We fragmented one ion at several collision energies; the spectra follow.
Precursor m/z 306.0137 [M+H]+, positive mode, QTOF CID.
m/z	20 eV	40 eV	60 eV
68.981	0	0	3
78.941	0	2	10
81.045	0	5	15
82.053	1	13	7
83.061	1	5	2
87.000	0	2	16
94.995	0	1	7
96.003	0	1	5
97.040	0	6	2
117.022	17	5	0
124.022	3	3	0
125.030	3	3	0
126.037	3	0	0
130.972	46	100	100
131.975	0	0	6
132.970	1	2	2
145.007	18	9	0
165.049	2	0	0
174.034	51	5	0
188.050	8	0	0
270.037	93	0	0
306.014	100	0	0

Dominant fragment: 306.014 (C10H13ClN3O2S2+) at low energy, 130.972 (C5H4ClS+) at high energy.
Q: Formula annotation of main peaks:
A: 270.037 C10H12N3O2S2+; 174.034 C5H8N3O2S+; 145.007 C4H5N2O2S+; 130.972 C5H4ClS+; 82.053 C4H6N2+; 81.045 C4H5N2+
Q: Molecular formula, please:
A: C10H12ClN3O2S2
Q: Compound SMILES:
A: CN(Cc1ccc(Cl)s1)S(=O)(=O)c1ccnn1C
